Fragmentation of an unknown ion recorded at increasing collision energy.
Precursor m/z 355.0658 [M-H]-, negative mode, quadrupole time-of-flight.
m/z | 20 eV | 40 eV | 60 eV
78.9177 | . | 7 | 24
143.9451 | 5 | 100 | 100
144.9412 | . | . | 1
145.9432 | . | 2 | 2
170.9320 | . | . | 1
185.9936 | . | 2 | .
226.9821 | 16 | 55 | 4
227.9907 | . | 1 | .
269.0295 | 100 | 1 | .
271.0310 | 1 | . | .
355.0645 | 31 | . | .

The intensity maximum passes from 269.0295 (C11H14BrN2O-) at low energy to 143.9451 (C4H3BrN-) at high energy.
What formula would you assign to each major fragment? 269.0295 C11H14BrN2O-; 226.9821 C8H8BrN2O-; 143.9451 C4H3BrN-; 78.9177 Br-
Chemical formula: C15H21BrN2O3
Give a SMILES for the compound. CC(CN(C(=O)c1cc(Br)cn1C(C)C)C1CC1)C(=O)O
